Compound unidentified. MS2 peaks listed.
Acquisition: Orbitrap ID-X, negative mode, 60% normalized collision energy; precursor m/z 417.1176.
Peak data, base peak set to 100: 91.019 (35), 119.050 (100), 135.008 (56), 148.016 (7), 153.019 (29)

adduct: [M-H]-
neutral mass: 418.1264
precursor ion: C21H21O9-
fragments: 135.008 C7H3O3-; 119.050 C8H7O-; 91.019 C6H3O-
formula: C21H22O9
rdbe: 11
class: Flavonoids / Flavonoid glycosides
groups: ketone; phenol; alcohol; glycoside; benzene ring
name: Liquiritin
smiles: O=C1CC(c2ccc(OC3OC(CO)C(O)C(O)C3O)cc2)Oc2cc(O)ccc21
main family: Fabaceae
